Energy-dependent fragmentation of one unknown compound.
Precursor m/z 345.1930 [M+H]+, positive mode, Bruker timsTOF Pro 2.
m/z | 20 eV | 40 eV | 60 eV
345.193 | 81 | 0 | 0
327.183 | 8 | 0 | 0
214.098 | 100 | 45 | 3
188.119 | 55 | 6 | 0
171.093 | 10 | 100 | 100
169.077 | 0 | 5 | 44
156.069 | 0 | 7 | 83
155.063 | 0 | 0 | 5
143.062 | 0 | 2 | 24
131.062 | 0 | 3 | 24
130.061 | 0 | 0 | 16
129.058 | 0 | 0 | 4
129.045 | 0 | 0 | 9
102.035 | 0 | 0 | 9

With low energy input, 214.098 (C12H12N3O+) is the prominent product ion; with high energy input, 171.093 (C11H11N2+) is.
- Elemental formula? C18H24N4O3
- Report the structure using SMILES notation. O=C(NCc1nc2ccccc2n1C1CC1)NCC1(O)CCOCC1
